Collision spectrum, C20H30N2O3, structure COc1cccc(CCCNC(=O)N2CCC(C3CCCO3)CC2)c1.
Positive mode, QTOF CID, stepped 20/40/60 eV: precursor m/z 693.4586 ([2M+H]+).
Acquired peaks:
strong (>30%): 156.139 [C9H18NO+] 347.233 [C20H31N2O3+]
medium (5-30%): 138.128 [C9H16N+] 182.118 [C10H16NO2+]
